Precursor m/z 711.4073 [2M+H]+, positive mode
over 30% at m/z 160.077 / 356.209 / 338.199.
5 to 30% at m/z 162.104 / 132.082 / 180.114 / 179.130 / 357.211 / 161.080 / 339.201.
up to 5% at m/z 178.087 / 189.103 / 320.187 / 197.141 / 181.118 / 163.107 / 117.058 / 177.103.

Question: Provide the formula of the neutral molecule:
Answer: C19H25N5O2
Question: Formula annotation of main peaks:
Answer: 356.209 C19H26N5O2+, 338.199 C19H24N5O+, 180.114 C9H14N3O+, 179.130 C9H15N4+, 162.104 C9H12N3+, 160.077 C10H10NO+, 132.082 C9H10N+
Question: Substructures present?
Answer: amide, alcohol, pyridine
Question: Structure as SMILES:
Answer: Cc1ccc(C(=O)NCC2CC(c3nncn3C)CC2O)c(C2CC2)n1
Question: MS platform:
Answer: Bruker timsTOF Pro 2
Question: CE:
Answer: 60 eV
Question: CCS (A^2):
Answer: 261.0
